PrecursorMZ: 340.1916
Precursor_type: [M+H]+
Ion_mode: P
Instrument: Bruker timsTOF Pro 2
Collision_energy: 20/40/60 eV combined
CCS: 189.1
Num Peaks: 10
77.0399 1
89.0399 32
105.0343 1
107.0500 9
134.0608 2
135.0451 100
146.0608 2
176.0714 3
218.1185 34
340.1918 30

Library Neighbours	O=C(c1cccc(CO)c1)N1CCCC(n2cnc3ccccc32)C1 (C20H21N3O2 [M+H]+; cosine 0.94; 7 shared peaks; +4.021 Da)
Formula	C21H25NO3
Precursor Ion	C21H26NO3+
Smiles	Cc1cccc(C)c1OC1CCN(C(=O)c2cccc(CO)c2)CC1
Name	{3-[4-(2,6-dimethylphenoxy)piperidine-1-carbonyl]phenyl}methanol
